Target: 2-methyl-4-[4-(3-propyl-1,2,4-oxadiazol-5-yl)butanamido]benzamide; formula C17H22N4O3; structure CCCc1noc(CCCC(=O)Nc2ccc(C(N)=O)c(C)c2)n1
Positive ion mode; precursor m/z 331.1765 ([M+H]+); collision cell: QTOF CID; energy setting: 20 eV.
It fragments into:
314.1504 100 C17H20N3O3+
181.0977 70 C9H13N2O2+
139.0506 32 C6H7N2O2+
134.0607 14 C8H8NO+
151.0872 11 C8H11N2O+
86.0607 9 C4H8NO+
85.0767 7 C4H9N2+
111.0555 3 C5H7N2O+
